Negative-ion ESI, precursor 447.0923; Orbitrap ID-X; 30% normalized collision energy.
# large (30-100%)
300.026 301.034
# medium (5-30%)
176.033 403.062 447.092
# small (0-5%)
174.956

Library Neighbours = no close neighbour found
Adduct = [M-H]-
Neutral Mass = 448.1006
Formula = C21H20O11
Class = Flavonoid glycosides
Np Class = Shikimates and Phenylpropanoids / Flavonoids
Name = quercitrin
Smiles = CC1OC(Oc2c(-c3ccc(O)c(O)c3)oc3cc(O)cc(O)c3c2=O)C(O)C(O)C1O
Reported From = Hypericum perforatum, Malus pumila, Malus domestica and 425 more
